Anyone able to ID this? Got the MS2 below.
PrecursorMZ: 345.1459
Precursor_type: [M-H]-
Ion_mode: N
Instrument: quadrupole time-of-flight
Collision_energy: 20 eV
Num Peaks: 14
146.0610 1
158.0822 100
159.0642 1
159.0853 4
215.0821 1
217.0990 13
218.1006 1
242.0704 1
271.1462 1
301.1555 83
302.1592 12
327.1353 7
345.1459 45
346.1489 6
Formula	C18H22N2O5
Smiles	CN1C(=O)CC(C(=O)N(CC(=O)O)C2CCOCC2)c2ccccc21
Name	2-[1-(1-methyl-2-oxo-1,2,3,4-tetrahydroquinolin-4-yl)-N-(oxan-4-yl)formamido]acetic acid
